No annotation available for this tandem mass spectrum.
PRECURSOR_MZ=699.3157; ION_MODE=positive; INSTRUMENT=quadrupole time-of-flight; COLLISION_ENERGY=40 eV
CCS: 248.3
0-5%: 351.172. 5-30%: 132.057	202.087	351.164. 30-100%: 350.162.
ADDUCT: [2M+H]+
NEUTRAL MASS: 349.1539
PRECURSOR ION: C38H39N10O4+
FRAGMENTS: 350.162 C19H20N5O2+; 202.087 C12H12NO2+; 132.057 C7H6N3+
FORMULA: C19H19N5O2
RDBE: 13
GROUPS: amide; lactam; benzene ring; pyridine
NAME: 3-[(2-oxopyrrolidin-1-yl)methyl]-N-({[1,2,4]triazolo[4,3-a]pyridin-3-yl}methyl)benzamide
SMILES: O=C(NCc1nnc2ccccn12)c1cccc(CN2CCCC2=O)c1
